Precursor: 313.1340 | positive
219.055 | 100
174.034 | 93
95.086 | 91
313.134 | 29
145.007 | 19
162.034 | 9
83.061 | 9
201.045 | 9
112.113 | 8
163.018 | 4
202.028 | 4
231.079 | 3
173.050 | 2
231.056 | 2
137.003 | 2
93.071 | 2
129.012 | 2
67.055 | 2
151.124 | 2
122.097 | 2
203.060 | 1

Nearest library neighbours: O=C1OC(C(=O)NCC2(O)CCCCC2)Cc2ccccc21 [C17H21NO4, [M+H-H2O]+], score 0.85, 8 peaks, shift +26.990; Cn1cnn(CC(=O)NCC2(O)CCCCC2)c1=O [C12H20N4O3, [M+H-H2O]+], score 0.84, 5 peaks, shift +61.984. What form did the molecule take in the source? [M+H-H2O]+. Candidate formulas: C12H20FN6O2P (+1.1 ppm), C13H22N4O4S (+3.4 ppm), C16H19ClN6 (+4.0 ppm), C8H20F2N8O2S (-7.6 ppm); 58 CHNOPSFCl formulas within 10 ppm. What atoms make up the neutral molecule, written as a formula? C13H22N4O4S. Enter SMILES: Cn1cc(S(=O)(=O)NCC(=O)NCC2(O)CCCCC2)cn1. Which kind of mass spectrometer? Bruker timsTOF Pro 2. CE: 20 eV. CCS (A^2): 177.7.
